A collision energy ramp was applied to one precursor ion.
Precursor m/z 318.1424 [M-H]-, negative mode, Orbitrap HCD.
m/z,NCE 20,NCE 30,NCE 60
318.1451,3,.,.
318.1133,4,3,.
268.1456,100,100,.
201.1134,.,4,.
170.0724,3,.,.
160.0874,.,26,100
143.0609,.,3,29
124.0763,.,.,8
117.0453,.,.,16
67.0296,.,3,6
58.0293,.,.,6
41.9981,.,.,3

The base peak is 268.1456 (C16H18N3O-) when the collision energy is low and 160.0874 (C9H10N3-) when it is high.
FORMULA	C17H19F2N3O
SMILES	CC(NC(=O)CC1C=CCC1)c1nc2ccccc2n1C(F)F
